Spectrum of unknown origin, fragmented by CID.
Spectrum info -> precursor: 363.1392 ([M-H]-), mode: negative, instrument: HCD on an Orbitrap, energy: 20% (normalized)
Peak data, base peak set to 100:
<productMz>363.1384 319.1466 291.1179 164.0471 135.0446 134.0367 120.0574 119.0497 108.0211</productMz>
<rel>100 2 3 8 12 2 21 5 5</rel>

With [M-H]- as the ion type, we get M = 363.1392 + 1.0073 = 364.1465.
Only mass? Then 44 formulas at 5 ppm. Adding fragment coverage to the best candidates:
C13H19F3N6O3 -1.6 ppm, 96%
C16H29O5PS -2.3 ppm, 96%
C23H21FO3 -2.7 ppm, 96%
C17H29ClO4S -2.8 ppm, 96%
Fragment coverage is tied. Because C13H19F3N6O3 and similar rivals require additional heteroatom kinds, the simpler C23H21FO3 is chosen (-2.7 ppm; RDBE 13).
Main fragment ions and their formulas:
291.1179 C23H15-, loss of FH5O3
164.0471 C9H8O3-, loss of C14H12F
135.0446 C8H7O2-, loss of C15H13FO
120.0574 C8H8O-, loss of C15H12FO2
119.0497 C8H7O-, loss of C15H13FO2
Fragment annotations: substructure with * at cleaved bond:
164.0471 *Oc1ccc(CCC(=O)O)cc1
Compound: c1(CCC(=O)O)ccc(OCc2cc(F)ccc2-c2ccc(C)cc2)cc1; Formula: C23H21FO3
